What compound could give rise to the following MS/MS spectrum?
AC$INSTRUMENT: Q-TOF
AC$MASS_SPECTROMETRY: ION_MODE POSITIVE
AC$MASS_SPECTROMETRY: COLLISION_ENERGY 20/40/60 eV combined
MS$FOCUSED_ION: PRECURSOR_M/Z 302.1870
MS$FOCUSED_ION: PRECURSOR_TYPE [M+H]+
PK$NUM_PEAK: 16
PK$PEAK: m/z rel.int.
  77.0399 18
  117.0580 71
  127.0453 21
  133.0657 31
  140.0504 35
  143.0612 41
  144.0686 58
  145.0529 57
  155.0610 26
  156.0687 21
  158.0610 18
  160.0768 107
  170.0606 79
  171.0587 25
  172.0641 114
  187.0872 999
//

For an [M+H]+ ion, the uncharged species has mass 302.1870 - 1.0073 = 301.1797 Da.
15 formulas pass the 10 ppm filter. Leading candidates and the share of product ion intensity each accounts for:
C8H25FN7O2P +1.9 ppm, 79%
C17H23N3O2 +2.3 ppm, 96%
C10H20FN9O +7.4 ppm, 84%
Fragment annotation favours C17H23N3O2, with a +2.3 ppm error and RDBE of 8.
Fragment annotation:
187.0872 C11H11N2O+, loss of C6H13NO
172.0641 C10H8N2O+, loss of C7H16NO
170.0606 C11H8NO+, loss of C6H16N2O
144.0686 C9H8N2+, loss of C8H16NO2
143.0612 C9H7N2+, loss of C8H17NO2
140.0504 C10H6N+, loss of C7H18N2O2
Substructure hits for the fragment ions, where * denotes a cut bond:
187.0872 *Cc1c[nH]nc1-c1ccc(OC)cc1
172.0641 *c1c[nH]nc1-c1ccc(OC)cc1
144.0686 *c1ccc(-c2n[nH]cc2*)cc1
143.0612 *c1ccc(-c2n[nH]cc2*)cc1
Taken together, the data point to COc1ccc(-c2n[nH]cc2CNCC2CCCOC2)cc1 (C17H23N3O2).
